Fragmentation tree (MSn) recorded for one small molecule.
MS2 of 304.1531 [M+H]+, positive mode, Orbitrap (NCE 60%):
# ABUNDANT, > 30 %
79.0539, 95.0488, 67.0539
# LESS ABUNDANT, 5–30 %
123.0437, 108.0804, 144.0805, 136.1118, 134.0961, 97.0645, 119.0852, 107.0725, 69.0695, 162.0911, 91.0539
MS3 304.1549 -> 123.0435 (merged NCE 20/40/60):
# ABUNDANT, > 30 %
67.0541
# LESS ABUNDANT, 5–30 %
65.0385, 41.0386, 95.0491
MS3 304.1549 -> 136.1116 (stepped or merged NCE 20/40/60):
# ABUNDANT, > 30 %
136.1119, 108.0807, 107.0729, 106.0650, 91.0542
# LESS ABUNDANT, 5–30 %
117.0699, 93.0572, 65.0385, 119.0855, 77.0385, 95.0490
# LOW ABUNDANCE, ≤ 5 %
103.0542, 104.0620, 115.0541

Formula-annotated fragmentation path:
C17H22NO4+ -(C10H15NO2)-> C7H7O2+
C17H22NO4+ -(C8H8O4)-> C9H14N+
1. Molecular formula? C17H21NO4
2. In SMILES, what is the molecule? CCc1cccc(C)c1NC(=O)C1C2CCC(O2)C1C(=O)O
